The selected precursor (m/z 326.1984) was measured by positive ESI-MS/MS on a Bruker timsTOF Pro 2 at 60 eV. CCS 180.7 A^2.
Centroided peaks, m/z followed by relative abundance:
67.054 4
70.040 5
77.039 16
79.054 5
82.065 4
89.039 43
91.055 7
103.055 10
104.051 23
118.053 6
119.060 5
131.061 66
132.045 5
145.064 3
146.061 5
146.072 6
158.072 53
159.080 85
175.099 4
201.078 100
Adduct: [M+H]+
Neutral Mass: 325.1903
Diagnostic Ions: 91.055 = benzyl/tropylium, 77.039 = phenyl
Formula: C18H23N5O
Groups: urea, benzene ring
Smiles: O=C(NCc1cccc(-n2cncn2)c1)NCC(C1CC1)C1CC1
Name: 3-(2,2-dicyclopropylethyl)-1-{[3-(1H-1,2,4-triazol-1-yl)phenyl]methyl}urea
